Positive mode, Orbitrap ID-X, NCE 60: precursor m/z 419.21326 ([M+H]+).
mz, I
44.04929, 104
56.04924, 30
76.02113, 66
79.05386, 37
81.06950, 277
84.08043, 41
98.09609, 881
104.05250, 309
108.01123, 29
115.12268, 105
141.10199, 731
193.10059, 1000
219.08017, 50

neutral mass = 418.2072
formula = C18H34N4O3S2
precursor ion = C18H35N4O3S2+
smiles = CS(=O)(=O)NCC1CCCCN1C(=O)NCC1(N2CCSCC2)CCCC1
